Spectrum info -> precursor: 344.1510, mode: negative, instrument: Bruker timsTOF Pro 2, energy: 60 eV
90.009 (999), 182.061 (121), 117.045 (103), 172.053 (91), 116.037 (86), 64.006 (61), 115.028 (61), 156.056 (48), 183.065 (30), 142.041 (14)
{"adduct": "[M-H]-", "formula": "C20H19N5O", "fragments": "156.056 C9H6N3-, 90.009 C4N3-, 64.006 C3N2-", "smiles": "CC(CNC(=O)c1ccc(-n2ncc(C#N)c2N)cc1)c1ccccc1"}
